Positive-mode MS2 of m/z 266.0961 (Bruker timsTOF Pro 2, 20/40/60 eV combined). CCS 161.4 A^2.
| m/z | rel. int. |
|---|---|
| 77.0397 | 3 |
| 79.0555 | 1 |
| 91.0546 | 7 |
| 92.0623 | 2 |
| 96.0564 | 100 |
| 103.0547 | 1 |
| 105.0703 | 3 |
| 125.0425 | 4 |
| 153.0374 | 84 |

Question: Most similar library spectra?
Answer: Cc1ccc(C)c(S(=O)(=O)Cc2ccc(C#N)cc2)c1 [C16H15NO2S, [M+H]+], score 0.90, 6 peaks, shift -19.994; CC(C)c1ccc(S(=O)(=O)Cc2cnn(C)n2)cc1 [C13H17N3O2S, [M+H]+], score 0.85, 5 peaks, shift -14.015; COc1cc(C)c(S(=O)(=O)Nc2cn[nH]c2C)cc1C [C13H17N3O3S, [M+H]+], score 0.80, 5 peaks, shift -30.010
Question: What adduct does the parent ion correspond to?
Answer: [M+H]+
Question: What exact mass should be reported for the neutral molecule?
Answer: 265.0885
Question: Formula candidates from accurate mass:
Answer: C12H15N3O2S (+1.2 ppm), C10H17FNO4P (+3.4 ppm), C9H13F2N3O4 (+5.3 ppm), C17H12FNO (-5.5 ppm), C13H16NO3P (+7.7 ppm); 22 CHNOPSFCl formulas within 10 ppm
Question: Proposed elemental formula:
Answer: C12H15N3O2S
Question: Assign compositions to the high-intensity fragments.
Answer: 153.0374 C8H9OS+; 125.0425 C7H9S+; 96.0564 C4H6N3+; 91.0546 C7H7+
Question: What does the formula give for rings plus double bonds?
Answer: 7
Question: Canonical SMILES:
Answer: Cc1ccc(S(=O)(=O)Cc2cnn(C)n2)cc1C
